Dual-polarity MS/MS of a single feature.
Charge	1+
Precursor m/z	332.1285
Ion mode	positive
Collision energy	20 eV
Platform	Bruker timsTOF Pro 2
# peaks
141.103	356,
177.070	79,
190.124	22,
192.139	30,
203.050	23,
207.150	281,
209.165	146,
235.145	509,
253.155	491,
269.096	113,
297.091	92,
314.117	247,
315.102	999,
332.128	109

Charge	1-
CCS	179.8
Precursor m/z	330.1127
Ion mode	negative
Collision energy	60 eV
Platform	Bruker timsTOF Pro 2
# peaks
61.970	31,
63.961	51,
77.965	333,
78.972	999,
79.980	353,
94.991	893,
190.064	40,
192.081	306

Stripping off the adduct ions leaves 331.1212 from 332.1285 as [M+H]+; 331.1200 from 330.1127 as [M-H]-.
FORMULA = C13H21N3O5S
FRAGMENTS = from the [M-H]- precursor, 192.081 C6H14N3O2S-; 94.991 H3N2O2S-; 79.980 H2NO2S-; 78.972 HNO2S-; 77.965 NO2S-
SMILES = NS(=O)(=O)NCC1CCCN(C(=O)C2(C(=O)O)CC=CC2)C1
